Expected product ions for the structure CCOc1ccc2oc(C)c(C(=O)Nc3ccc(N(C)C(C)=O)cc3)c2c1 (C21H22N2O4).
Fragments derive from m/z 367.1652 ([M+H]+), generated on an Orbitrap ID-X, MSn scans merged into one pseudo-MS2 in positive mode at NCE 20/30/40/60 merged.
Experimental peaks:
INTENSE (> 30 %):
91.0541	175.0390	203.0703	367.1646
MODERATE (5–30 %):
65.0385	119.0491	121.0647	147.0440	149.0596	149.0709	191.0814	325.1543	339.1336
FAINT (≤ 5 %):
90.0464	174.0312	177.0909
